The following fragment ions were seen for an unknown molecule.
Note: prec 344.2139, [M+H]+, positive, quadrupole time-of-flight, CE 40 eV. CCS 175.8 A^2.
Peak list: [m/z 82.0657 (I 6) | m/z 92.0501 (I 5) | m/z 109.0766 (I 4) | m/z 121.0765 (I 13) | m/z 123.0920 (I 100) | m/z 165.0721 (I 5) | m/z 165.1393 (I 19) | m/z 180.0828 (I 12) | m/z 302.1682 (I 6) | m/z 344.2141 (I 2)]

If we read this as [M+H]+, the neutral should be 344.2139 - 1.0073 = 343.2066 Da.
formula_candidates=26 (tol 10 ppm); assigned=C20H26FN3O; error=+1.8 ppm; rdbe=9
Which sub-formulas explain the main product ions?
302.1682 C17H21FN3O+, loss of propene (C3H6)
180.0828 C10H11FNO+, loss of C10H16N2
165.0721 C10H10FO+, loss of C10H17N3
123.0920 C7H11N2+, loss of C13H16FNO
121.0765 C7H9N2+, loss of C13H18FNO
109.0766 C6H9N2+, loss of C14H18FNO
82.0657 C5H8N+, loss of C15H19FN2O
The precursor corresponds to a C20H26FN3O species with structure CC(C)N(C)c1ccc(CNC2CCCOc3c(F)cccc32)cn1.
